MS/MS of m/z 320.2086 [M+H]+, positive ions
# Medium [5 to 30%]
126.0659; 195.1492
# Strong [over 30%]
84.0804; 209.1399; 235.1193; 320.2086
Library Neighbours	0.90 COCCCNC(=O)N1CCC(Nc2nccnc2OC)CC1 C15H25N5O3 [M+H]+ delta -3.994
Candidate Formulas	C16H25N5O2 (+1.6 ppm), C13H26FN5O3 (-2.0 ppm), C16H33NOS2 (+3.0 ppm); 6 CHNOPSFCl formulas within 5 ppm
Formula	C16H25N5O2
Fragments	235.1193 C11H15N4O2+; 209.1399 C10H17N4O+; 84.0804 C5H10N+
Smiles	COc1nccnc1NC1CCN(C(=O)NC2CCCC2)CC1
Name	N-CYCLOPENTYL-4-[(3-METHOXYPYRAZIN-2-YL)AMINO]PIPERIDINE-1-CARBOXAMIDE
Instrument	Orbitrap ID-X
Collision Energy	NCE 20%
